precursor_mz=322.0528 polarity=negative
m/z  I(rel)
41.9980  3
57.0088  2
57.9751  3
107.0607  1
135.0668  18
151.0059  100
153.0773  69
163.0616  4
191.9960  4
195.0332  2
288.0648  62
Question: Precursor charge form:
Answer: [M-H]-
Question: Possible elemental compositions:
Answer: C9H19ClFNO6S (-1.5 ppm), C13H14ClN5OS (-2.1 ppm), C10H11F6NO4 (+2.6 ppm), C9H17Cl2F2N3O3 (-4.4 ppm); 41 CHNOPSFCl formulas within 5 ppm
Question: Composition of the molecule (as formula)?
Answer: C13H14ClN5OS
Question: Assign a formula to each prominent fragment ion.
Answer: 153.0773 C6H9N4O-, 135.0668 C6H7N4-, 57.9751 CNS-
Question: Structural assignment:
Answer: Cc1nn(C)cc1C(=O)NNC(=S)Nc1ccc(Cl)cc1
Question: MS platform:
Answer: Orbitrap ID-X
Question: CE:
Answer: NCE 30%
